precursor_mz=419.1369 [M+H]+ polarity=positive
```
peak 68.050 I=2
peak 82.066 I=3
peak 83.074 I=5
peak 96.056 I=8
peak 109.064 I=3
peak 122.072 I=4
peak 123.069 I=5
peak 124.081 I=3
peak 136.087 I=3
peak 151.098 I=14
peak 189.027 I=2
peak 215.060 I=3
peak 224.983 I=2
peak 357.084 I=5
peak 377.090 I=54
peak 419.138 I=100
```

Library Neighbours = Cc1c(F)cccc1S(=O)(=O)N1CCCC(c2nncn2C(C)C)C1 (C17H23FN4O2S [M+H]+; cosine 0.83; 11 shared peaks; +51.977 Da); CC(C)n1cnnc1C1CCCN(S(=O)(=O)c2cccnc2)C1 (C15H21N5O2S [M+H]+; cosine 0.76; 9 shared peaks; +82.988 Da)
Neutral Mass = 418.1286
Candidate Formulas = C20H15FN8O2 (-1.4 ppm), C17H21F3N4O3S (+2.3 ppm), C22H26O4S2 (+5.7 ppm); 205 CHNOPSFCl formulas within 10 ppm
Formula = C17H21F3N4O3S
Precursor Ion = C17H22F3N4O3S+
Fragments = 377.090 C14H16F3N4O3S+; 357.084 C14H15F2N4O3S+; 151.098 C7H11N4+; 122.072 C6H8N3+; 83.074 C5H9N+
Neutral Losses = C3H6 (propene) to 377.090
Rdbe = 8
Smiles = CC(C)n1cnnc1C1CCCN(S(=O)(=O)c2ccc(OC(F)F)c(F)c2)C1
Name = 1-[4-(difluoromethoxy)-3-fluorobenzenesulfonyl]-3-[4-(propan-2-yl)-4H-1,2,4-triazol-3-yl]piperidine
Instrument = Bruker timsTOF Pro 2
Collision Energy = 20/40/60 eV combined
Ccs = 194.9
